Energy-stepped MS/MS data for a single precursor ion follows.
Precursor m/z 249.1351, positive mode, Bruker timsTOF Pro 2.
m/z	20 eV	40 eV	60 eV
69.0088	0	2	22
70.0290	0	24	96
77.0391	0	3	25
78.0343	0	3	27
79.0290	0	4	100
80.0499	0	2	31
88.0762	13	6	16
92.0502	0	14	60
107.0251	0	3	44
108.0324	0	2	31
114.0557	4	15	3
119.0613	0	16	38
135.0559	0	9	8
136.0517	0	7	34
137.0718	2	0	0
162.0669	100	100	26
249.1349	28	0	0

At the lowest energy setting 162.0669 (C8H8N3O+) is the base peak; at the highest, 79.0290 (C4H3N2+) is.
- Which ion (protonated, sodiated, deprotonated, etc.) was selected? [M+H]+
- Which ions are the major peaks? 162.0669 C8H8N3O+, 136.0517 C6H6N3O+, 119.0613 C7H7N2+, 114.0557 C5H8NO2+, 107.0251 C5H3N2O+, 88.0762 C4H10NO+, 80.0499 C5H6N+, 79.0290 C4H3N2+
- Write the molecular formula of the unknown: C12H16N4O2
- Resolved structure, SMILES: O=C(Nc1ccc(C2CC2)nn1)N1CCOCC1
